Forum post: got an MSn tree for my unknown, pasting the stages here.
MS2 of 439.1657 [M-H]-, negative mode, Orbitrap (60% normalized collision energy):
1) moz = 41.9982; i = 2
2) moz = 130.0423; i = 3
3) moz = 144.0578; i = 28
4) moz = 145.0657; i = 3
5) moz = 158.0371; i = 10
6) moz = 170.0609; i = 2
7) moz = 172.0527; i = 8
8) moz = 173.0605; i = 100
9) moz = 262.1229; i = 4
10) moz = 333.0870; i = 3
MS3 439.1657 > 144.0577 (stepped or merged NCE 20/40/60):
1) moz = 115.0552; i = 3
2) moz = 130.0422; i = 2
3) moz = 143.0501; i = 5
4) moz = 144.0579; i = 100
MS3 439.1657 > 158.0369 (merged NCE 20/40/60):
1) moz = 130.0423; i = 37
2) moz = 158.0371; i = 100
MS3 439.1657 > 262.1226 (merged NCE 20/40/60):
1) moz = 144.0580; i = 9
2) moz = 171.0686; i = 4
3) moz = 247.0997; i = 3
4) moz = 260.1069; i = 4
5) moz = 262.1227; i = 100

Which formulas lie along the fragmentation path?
C27H23N2O4- -(C17H15N2O3)-> C10H8O-
C27H23N2O4- -(C17H17N2O2)-> C10H6O2-
C27H23N2O4- -(C9H7NO3)-> C18H16NO-
{"formula": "C27H24N2O4", "smiles": "Cc1cc(O)cc(C)c1C=C1C(=O)N(Cc2ccccc2)C(=O)N(Cc2ccccc2)C1=O"}
